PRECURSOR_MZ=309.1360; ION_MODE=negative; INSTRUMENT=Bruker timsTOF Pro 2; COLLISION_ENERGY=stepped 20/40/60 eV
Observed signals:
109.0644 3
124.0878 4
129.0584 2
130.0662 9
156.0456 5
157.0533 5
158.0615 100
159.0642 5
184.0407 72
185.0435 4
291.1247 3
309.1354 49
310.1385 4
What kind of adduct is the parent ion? [M-H]-
So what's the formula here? C17H18N4O2
SMILES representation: CCc1cc(NC(=O)Cc2cc3ccccc3[nH]c2=O)n(C)n1
